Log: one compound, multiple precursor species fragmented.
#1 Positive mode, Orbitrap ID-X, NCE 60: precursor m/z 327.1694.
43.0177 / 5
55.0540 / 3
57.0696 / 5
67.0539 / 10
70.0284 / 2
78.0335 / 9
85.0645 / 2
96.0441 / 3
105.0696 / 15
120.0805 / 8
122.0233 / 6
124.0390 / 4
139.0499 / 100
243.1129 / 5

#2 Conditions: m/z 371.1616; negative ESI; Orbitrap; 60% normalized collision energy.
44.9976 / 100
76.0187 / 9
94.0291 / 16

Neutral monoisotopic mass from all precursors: 326.1621 from 327.1694 as [M+H]+, 326.1634 from 371.1616 as [M+HCOO]-.
Top-ranked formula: C19H22N2O3. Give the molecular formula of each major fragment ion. from the [M+HCOO]- precursor, 94.0291 C5H4NO-; 76.0187 C5H2N-. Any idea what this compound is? 6-(oxan-4-yloxy)-N-(1-phenylethyl)pyridine-3-carboxamide. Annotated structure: CC(NC(=O)c1ccc(OC2CCOCC2)nc1)c1ccccc1.
